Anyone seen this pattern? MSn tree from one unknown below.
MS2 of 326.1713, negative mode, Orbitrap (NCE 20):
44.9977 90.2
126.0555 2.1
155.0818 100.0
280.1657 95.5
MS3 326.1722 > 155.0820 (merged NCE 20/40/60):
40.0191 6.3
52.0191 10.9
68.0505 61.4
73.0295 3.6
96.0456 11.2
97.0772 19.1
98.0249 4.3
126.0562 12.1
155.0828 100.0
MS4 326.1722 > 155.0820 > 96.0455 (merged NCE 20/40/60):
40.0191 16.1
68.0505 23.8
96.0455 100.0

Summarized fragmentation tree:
C15H24N3O5- -(C8H13NO3)-> C7H11N2O2- -(C2H5NO)-> C5H6NO-
Adduct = [M+HCOO]-
Formula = C14H23N3O3
Smiles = O=C1COC2(CCN(C(=O)NC3CCCCC3)CC2)N1
Name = N-cyclohexyl-3-oxo-1-oxa-4,8-diazaspiro[4.5]decane-8-carboxamide
